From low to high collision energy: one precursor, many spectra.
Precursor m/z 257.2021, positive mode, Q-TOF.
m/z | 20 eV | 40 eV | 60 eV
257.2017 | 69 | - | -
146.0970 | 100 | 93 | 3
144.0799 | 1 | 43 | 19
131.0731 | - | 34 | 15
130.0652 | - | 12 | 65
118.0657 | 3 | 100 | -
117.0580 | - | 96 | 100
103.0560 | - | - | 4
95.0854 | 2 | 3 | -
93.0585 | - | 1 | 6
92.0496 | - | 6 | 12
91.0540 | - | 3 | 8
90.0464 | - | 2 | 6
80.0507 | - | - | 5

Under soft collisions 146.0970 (C10H12N+) leads; under hard collisions 117.0580 (C8H7N+) leads.
{"adduct": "[M+H-H2O]+", "fragments": "146.0970 C10H12N+; 144.0799 C10H10N+; 131.0731 C9H9N+; 130.0652 C9H8N+; 118.0657 C8H8N+; 117.0580 C8H7N+; 92.0496 C6H6N+", "formula": "C17H26N2O", "smiles": "CC1CCCC1(O)CNC(c1ccccn1)C1CCC1", "name": "1-({[cyclobutyl(pyridin-2-yl)methyl]amino}methyl)-2-methylcyclopentan-1-ol"}
